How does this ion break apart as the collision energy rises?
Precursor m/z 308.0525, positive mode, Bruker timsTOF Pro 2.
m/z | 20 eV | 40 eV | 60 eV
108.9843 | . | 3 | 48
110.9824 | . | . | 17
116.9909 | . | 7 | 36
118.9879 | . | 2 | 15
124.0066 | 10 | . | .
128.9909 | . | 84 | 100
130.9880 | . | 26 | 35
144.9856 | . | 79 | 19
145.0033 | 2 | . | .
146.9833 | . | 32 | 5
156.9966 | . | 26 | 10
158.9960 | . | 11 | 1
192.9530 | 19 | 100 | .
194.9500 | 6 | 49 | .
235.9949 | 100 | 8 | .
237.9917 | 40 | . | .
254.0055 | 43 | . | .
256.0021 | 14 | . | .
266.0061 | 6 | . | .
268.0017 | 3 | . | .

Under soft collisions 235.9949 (C8H8ClFNO2S+) leads; under hard collisions 128.9909 (C6H3ClF+) leads.
Question: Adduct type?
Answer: [M+H]+
Question: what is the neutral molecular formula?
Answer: C12H15ClFNO3S
Question: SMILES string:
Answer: N1(S(=O)(=O)c2c(F)cccc2Cl)CCOCCC1C
